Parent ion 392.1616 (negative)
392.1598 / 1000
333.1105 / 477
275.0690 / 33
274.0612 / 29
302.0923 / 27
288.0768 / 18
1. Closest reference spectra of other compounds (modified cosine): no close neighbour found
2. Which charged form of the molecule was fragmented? [M-H]-
3. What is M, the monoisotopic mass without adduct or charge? 393.1689
4. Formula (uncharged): C22H23N3O4
5. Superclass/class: Benzodiazines
6. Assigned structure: C#Cc1cccc(Nc2ncnc3cc(OCCOC)c(OCCOC)cc23)c1
7. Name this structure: Erlotinib
8. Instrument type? Orbitrap ID-X
9. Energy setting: 20% (normalized)
